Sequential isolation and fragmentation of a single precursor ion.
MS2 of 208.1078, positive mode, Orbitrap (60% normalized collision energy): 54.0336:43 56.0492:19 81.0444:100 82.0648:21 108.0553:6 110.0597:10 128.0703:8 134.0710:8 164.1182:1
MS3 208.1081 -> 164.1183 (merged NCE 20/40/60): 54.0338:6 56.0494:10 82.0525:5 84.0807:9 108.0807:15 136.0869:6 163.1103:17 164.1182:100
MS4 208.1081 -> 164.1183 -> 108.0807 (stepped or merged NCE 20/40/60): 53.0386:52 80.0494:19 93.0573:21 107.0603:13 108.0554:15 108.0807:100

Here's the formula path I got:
C10H14N3O2+ -(CO2)-> C9H14N3+ -(C2H4N2)-> C7H10N+
1. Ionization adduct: [M+H]+
2. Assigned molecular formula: C10H13N3O2
3. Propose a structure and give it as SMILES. O=C(O)C1CCCN(c2cnccn2)C1
